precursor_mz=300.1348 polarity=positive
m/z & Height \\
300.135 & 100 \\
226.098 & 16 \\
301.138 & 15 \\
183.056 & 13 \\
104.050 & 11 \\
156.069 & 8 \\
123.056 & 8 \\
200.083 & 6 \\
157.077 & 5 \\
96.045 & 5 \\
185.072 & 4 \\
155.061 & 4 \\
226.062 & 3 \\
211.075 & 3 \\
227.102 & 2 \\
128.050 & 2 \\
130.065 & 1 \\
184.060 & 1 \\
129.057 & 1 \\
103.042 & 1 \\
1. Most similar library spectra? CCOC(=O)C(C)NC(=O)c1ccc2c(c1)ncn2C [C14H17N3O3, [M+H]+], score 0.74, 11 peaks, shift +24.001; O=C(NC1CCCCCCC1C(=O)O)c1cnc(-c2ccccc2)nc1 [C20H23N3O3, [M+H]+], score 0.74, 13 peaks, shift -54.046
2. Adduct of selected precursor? [M+H]+
3. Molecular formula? C16H17N3O3
4. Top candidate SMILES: CC(NC(=O)c1cnc(-c2ccccc2)nc1)C(C)C(=O)O
5. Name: 2-methyl-3-[(2-phenylpyrimidin-5-yl)formamido]butanoic acid
6. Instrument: Bruker timsTOF Pro 2
7. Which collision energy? stepped 20/40/60 eV
8. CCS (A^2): 176.0
